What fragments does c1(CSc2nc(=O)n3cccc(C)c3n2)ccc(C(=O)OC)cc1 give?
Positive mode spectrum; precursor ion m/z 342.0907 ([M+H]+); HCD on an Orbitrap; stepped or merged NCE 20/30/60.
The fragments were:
97.0104:16 121.0651:83[C8H9O+] 149.0595:100[C9H9O2+] 342.0906:60[C17H16N3O3S+]
